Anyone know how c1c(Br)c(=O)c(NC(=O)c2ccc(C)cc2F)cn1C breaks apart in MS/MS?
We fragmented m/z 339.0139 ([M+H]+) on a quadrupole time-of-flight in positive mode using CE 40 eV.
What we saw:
above 30% of base peak: [137.040]
5-30%: [321.004 / 109.045]
below 5%: [242.086]
Collision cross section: 164.7
